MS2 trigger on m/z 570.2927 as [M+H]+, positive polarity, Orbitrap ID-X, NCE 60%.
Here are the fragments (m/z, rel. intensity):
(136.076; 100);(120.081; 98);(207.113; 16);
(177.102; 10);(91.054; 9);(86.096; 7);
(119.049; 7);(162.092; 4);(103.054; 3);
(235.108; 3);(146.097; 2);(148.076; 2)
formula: C29H39N5O7
precursor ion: C29H40N5O7+
diagnostic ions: 136.076 = tyrosine immonium; 120.081 = phenylalanine immonium; 91.054 = benzyl/tropylium; 86.096 = leucine/isoleucine immonium
class: Amino acids, peptides, and analogues
groups: carboxylic acid; amide; phenol; primary amine; benzene ring
name: DADLE
smiles: CC(C)CC(NC(=O)C(Cc1ccccc1)NC(=O)CNC(=O)C(C)NC(=O)C(N)Cc1ccc(O)cc1)C(=O)O
